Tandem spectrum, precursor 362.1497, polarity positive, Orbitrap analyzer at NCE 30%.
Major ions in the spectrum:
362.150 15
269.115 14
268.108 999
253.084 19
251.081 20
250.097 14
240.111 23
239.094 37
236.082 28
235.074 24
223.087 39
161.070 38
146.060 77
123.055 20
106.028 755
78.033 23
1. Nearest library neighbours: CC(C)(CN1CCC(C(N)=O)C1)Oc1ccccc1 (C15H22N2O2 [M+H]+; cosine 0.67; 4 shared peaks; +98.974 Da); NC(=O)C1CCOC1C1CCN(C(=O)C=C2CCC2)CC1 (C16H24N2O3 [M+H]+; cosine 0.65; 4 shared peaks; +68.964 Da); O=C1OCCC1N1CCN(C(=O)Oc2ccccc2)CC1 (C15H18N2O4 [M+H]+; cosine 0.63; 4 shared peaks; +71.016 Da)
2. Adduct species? [M+H]+
3. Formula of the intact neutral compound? C21H19N3O3
4. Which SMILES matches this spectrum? COc1ccc(C=NNC(=O)c2cccnc2)cc1COc1ccccc1
